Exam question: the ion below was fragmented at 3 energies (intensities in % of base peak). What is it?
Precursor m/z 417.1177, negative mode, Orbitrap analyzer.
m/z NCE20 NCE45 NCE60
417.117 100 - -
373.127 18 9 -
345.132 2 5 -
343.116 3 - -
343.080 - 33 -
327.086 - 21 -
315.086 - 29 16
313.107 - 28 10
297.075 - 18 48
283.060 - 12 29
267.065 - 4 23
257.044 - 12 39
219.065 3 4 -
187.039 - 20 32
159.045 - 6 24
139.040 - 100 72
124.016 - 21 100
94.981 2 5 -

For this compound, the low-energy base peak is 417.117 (C21H21O9-) and the high-energy base peak is 124.016 (C6H4O3-).
adduct: [M-H]-
fragments: 373.127 C20H21O7-; 343.080 C18H15O7-; 327.086 C18H15O6-; 315.086 C17H15O6-; 313.107 C18H17O5-; 297.075 C17H13O5-; 283.060 C16H11O5-; 267.065 C16H11O4-
formula: C21H22O9
smiles: COc1cc(C2c3cc4c(c(O)c3CC(CO)C2C(=O)O)OCO4)cc(OC)c1O
